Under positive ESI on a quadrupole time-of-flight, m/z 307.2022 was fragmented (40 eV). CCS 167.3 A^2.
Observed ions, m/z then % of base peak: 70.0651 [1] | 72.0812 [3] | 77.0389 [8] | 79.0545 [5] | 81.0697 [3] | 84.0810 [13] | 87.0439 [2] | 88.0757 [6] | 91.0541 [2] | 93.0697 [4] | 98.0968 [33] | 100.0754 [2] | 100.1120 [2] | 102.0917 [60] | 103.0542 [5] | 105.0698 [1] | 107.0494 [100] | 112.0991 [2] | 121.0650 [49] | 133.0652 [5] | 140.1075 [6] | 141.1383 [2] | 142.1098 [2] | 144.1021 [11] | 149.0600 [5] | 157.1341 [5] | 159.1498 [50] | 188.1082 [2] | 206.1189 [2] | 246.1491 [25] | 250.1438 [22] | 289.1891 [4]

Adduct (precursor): [M+H]+. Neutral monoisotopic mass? 306.1943. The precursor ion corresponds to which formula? C17H27N2O3+. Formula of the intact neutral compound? C17H26N2O3. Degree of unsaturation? 6. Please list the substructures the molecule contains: amide; phenol; alcohol; tertiary amine; benzene ring; piperazine. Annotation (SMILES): CC1CN(C(=O)CCc2ccccc2O)CC(C)N1CCO.
